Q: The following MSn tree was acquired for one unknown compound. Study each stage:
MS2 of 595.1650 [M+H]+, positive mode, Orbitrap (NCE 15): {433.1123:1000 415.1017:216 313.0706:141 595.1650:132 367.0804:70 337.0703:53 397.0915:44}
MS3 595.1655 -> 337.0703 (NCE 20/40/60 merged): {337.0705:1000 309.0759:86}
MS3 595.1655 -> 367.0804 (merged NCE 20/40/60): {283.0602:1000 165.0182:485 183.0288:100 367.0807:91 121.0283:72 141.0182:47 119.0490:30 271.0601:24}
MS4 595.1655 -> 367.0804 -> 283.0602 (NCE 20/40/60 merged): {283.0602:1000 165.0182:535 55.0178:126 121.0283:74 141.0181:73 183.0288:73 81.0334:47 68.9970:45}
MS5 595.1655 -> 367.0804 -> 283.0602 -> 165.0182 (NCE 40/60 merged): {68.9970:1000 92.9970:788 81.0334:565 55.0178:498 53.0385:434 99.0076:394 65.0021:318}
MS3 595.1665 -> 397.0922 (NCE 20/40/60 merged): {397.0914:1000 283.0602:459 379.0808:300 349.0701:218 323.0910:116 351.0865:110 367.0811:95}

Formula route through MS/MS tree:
C27H31O15+ -(C8H18O9)-> C19H13O6+
C27H31O15+ -(C7H16O8)-> C20H15O7+ -(C4H4O2)-> C16H11O5+
C27H31O15+ -(C6H14O7)-> C21H17O8+
1. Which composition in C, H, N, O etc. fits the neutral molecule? C27H30O15
2. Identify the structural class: Flavonoids
3. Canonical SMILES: O=c1cc(-c2ccc(O)cc2)oc2cc(O)c(C3OC(CO)C(O)C(O)C3OC3OC(CO)C(O)C(O)C3O)c(O)c12
4. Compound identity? Meloside A
